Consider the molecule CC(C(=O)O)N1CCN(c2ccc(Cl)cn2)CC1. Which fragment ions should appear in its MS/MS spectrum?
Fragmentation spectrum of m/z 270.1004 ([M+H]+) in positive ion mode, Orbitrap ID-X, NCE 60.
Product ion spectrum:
42.0339/8%; 44.0496/8%; 68.0495/4%; 70.0651/55%; 73.0284/4%; 111.9949/5%; 119.0604/12%; 120.0683/3%; 128.0261/12%; 129.0214/13%; 130.0054/50%; 139.0057/3%; 153.0213/11%; 155.0369/100%; 166.0293/6%; 181.0527/30%
